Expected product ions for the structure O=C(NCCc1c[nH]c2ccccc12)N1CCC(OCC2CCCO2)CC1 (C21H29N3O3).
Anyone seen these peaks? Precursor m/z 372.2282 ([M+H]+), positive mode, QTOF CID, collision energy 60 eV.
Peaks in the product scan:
S over 30%: [144.0811 [C10H10N+], 84.0809 [C5H10N+]]
M 5 to 30%: [143.0729 [C10H9N+], 127.0545 [C10H7+], 117.0702 [C9H9+], 117.0577 [C8H7N+], 115.0546 [C9H7+], 85.0649 [C5H9O+], 82.0653 [C5H8N+], 67.0543 [C5H7+]]
W up to 5%: [142.0652 [C10H8N+], 132.0806 [C9H10N+], 128.0703 [C6H10NO2+], 128.0490 [C9H6N+], 112.0761 [C6H10NO+], 110.0601 [C6H8NO+], 91.0539 [C7H7+], 65.0384 [C5H5+]]
